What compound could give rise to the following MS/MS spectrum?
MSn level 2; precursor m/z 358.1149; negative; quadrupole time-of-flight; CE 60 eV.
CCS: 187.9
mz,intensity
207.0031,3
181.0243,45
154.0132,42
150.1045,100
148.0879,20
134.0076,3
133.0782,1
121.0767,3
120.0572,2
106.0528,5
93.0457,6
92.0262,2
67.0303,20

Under [M-H]-, neutral M equals 358.1149 + 1.0073 = 359.1222 Da.
Accurate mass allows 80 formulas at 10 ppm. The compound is C17H18FN5OS (+1.6 ppm, 11 rings plus double bonds).
Explaining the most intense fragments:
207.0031 C9H4FN2OS-, loss of C8H13N3
181.0243 C8H6FN2S-, loss of C9H11N3O
154.0132 C7H5FNS-, loss of C10H12N4O
148.0879 C8H10N3-, loss of C9H7FN2OS
121.0767 C7H9N2-, loss of C10H8FN3OS
93.0457 C5H5N2-, loss of C12H12FN3OS
67.0303 C3H3N2-, loss of C14H14FN3OS
Interpreted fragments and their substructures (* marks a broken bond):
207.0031 *C(=O)Nc1nc2cc(F)c(C)cc2s1
181.0243 *Nc1nc2cc(F)c(C)cc2s1
154.0132 *c1nc2cc(F)c(*)cc2s1
148.0879 *N1CCCCC1c1cc[nH]n1
Confirmed: c1c(F)c(C)cc2sc(NC(=O)N3CCCCC3c3cc[nH]n3)nc12 (C17H18FN5OS).
